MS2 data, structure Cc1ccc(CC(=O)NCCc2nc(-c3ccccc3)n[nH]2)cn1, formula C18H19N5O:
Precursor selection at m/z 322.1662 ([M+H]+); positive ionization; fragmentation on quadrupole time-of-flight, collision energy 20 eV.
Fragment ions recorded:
# 30-100%
134.0606 [C8H8NO+] 189.1140 [C10H13N4+] 322.1664 [C18H20N5O+]
# 5-30%
172.0873 [C10H10N3+]
# 0-5%
304.1557 [C18H18N5+]
CCS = 168.9
